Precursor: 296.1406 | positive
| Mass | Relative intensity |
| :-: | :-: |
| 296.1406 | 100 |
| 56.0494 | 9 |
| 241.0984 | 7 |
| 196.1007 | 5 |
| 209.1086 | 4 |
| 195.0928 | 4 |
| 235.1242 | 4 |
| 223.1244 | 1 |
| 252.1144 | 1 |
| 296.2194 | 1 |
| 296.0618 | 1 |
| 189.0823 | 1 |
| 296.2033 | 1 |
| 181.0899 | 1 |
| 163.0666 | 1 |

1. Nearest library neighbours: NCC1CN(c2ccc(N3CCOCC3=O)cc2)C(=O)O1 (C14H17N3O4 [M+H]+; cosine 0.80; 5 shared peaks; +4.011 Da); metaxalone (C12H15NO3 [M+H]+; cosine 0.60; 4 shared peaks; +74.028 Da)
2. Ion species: [M+H]+
3. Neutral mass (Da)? 295.1332
4. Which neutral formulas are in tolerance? C14H18FN3O3 (+0.4 ppm), C12H20F3N3S (+1.1 ppm), C9H19ClFN7O (+3.3 ppm); 12 CHNOPSFCl formulas within 5 ppm
5. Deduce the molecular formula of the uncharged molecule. C14H18FN3O3
6. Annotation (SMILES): NCC1CN(c2ccc(N3CCOCC3)c(F)c2)C(=O)O1
7. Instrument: Orbitrap ID-X
8. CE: NCE 20
